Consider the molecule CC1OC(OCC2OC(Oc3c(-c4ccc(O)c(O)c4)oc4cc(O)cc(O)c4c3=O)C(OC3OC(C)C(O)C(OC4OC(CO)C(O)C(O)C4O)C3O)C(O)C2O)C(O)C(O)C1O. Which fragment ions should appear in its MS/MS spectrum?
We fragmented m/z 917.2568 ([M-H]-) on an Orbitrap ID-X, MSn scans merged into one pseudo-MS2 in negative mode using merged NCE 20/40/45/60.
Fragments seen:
300.0258, 100% [C15H8O7-] / 271.0235, 69% [C14H7O6-] / 255.0288, 32% [C14H7O5-] / 243.0288, 14% / 301.0337, 12% [C15H9O7-] / 151.0036, 10% [C7H3O4-] / 227.0343, 7% / 199.0396, 7%
